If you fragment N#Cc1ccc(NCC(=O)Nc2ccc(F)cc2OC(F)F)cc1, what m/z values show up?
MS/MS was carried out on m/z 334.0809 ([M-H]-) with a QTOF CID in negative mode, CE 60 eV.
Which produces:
88.019;0.03|102.034;0.10|106.029;0.06|116.014;0.17|125.028;0.18|126.036;1.00|136.020;0.24|152.015;0.02
CCS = 172.5
